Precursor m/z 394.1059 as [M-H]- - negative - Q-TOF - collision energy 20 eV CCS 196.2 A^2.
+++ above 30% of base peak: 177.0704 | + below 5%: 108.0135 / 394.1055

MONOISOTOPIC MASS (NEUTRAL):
395.1127
What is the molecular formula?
C15H20F3N3O4S
Annotate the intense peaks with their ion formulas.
177.0704 C6H13N2O2S-
Give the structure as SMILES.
CCNS(=O)(=O)C1CCN(C(=O)NCc2ccc(OC(F)F)c(F)c2)C1
